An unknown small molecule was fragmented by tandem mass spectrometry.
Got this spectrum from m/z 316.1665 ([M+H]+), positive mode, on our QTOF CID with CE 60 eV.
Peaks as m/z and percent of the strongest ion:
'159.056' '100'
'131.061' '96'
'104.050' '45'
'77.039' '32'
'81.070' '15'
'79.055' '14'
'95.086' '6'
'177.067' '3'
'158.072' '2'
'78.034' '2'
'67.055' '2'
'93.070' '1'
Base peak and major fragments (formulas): 159.056 C9H7N2O+, 131.061 C8H7N2+, 104.050 C7H6N+, 81.070 C6H9+, 77.039 C6H5+. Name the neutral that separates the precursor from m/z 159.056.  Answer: C8H15NO2. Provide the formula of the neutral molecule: C17H21N3O3. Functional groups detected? carboxylic acid; amide; pyridine; imidazole. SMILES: Cc1ccn2cc(C(=O)NC3(CC(=O)O)CCCCC3)nc2c1.
